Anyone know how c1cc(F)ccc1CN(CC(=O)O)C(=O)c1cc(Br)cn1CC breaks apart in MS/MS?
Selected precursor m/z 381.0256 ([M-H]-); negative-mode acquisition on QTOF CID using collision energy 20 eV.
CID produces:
strong (>30%): 381.0265 [C16H15BrFN2O3-] 143.9456 [C4H3BrN-] 164.0518 [C9H7FNO-]
medium (5-30%): 337.0372 [C15H15BrFN2O-] 309.0047 [C13H11BrFN2O-] 171.9758 [C6H7BrN-] 322.0133 227.9899 [C8H9BrN2O-] 78.9190 [Br-] 319.0258 [C15H13BrFN2-] 213.9876 [C8H9BrNO-]
weak (<5%): 200.9663 [C6H6BrN2O-]
